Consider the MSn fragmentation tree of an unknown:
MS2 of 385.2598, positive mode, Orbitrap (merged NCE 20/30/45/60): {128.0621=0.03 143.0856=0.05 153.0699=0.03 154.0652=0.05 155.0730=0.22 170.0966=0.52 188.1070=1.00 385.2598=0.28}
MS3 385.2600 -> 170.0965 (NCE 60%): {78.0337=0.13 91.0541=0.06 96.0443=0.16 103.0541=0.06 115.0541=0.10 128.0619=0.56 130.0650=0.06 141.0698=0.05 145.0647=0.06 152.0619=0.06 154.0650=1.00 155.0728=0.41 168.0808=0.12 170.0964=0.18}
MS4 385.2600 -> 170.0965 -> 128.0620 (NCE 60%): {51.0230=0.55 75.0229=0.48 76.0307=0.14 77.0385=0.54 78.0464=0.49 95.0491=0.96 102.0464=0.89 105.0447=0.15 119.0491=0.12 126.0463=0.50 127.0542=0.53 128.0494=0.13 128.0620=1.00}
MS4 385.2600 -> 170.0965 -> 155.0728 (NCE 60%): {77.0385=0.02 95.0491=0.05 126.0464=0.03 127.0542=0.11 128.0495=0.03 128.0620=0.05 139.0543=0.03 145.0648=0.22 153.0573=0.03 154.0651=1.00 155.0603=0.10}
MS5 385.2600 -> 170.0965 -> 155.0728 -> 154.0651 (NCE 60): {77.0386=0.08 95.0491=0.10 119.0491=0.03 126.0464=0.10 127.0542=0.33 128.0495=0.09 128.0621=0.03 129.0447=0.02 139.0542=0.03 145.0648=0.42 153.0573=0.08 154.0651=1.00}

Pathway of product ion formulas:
C22H33N4O2+ -(C10H21N3O2)-> C12H12N+ -(C2H4N)-> C10H8+
C22H33N4O2+ -(C10H21N3O2)-> C12H12N+ -(CH3)-> C11H9N+ -(H)-> C11H8N+
{"adduct": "[M+H]+", "formula": "C22H32N4O2", "smiles": "Cc1ccc(N2CCCC2)c(C(=O)NC2CCN(C3CCN(C)C3=O)CC2)c1"}
